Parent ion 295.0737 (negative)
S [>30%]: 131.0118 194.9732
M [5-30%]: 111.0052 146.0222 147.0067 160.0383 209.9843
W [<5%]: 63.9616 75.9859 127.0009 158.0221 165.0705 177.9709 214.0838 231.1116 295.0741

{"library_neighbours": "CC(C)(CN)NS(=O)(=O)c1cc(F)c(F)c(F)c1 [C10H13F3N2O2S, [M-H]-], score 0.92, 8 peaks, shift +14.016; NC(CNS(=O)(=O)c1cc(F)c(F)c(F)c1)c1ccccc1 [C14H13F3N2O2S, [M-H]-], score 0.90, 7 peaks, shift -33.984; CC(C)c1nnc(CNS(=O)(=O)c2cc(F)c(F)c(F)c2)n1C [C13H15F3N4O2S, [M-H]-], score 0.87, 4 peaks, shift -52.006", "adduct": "[M-H]-", "neutral_mass": "296.0806", "formula": "C11H15F3N2O2S", "fragments": "209.9843 C6H3F3NO2S-; 194.9732 C6H2F3O2S-; 177.9709 C6HF3OS-; 131.0118 C6H2F3-; 111.0052 C6HF2-", "groups": "primary amine, sulfonamide, benzene ring, aryl fluoride", "smiles": "CCCC(N)CNS(=O)(=O)c1cc(F)c(F)c(F)c1", "instrument": "Bruker timsTOF Pro 2", "collision_energy": "40 eV", "ccs": "160.8"}
